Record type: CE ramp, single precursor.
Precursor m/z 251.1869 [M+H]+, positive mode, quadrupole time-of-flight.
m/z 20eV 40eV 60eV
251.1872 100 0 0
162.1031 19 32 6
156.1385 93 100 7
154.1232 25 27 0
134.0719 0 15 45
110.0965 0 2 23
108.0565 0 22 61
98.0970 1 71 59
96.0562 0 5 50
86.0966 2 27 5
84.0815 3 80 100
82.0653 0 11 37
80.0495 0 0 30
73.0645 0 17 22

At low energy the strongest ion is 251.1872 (C13H23N4O+), but at high energy 84.0815 (C5H10N+) outgrows it.
{"fragments": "162.1031 C9H12N3+; 156.1385 C9H18NO+; 154.1232 C9H16NO+; 134.0719 C7H8N3+; 110.0965 C7H12N+; 108.0565 C5H6N3+; 98.0970 C6H12N+; 96.0562 C4H6N3+", "formula": "C13H22N4O", "smiles": "CCC(O)CN1CCC(Nc2cccnn2)CC1"}
